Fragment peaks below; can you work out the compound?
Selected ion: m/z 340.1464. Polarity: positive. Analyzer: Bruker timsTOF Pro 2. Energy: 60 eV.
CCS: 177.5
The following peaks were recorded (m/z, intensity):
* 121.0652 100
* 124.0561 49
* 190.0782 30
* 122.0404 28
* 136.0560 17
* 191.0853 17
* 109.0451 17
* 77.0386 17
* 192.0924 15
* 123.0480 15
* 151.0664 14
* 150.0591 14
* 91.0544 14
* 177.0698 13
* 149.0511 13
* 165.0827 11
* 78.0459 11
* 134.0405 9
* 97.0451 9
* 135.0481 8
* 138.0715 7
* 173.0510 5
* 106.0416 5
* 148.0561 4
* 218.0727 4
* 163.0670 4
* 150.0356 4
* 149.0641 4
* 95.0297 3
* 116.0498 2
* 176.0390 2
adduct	[M+H]+
formula	C19H18FN3O2
smiles	COc1ccc(CC(=O)Nc2c(-c3ccc(F)cc3)ncn2C)cc1
name	N-[4-(4-fluorophenyl)-1-methyl-1H-imidazol-5-yl]-2-(4-methoxyphenyl)acetamide
